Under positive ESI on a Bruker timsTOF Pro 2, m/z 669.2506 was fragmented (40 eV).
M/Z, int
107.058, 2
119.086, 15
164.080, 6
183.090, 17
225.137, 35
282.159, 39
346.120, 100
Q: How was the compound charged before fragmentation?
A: [2M+Na]+
Q: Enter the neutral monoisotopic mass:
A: 323.1304
Q: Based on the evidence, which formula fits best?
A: C15H21N3O3S
Q: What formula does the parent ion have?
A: C30H42N6NaO6S2+
Q: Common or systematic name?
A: {5-[(2,6-dimethylphenyl)methanesulfonyl]-4-propyl-4H-1,2,4-triazol-3-yl}methanol
Q: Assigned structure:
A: CCCn1c(CO)nnc1S(=O)(=O)Cc1c(C)cccc1C
